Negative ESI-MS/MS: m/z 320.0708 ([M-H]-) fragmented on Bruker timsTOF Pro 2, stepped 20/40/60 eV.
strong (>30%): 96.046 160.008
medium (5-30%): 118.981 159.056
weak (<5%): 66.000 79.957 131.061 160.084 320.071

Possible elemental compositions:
C13H17ClFNO5 (+0.5 ppm), C14H15N3O4S (-0.8 ppm), C15H8FN7O (+2.0 ppm), C13H18F2NO2PS (+5.2 ppm), C10H22F2NO2PS2 (-5.3 ppm); 71 CHNOPSFCl formulas within 10 ppm
Anyone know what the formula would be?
C14H15N3O4S
Fragment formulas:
160.008 C5H6NO3S-, 159.056 C9H7N2O-, 118.981 C3H3O3S-, 96.046 C5H6NO-, 66.000 C3NO-
SMILES:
c1ccc2c(c1)NC(=O)C(C)N2S(=O)(=O)c1c(C)noc1C
What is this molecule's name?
4-[(3,5-dimethyl-1,2-oxazol-4-yl)sulfonyl]-3-methyl-1,2,3,4-tetrahydroquinoxalin-2-one
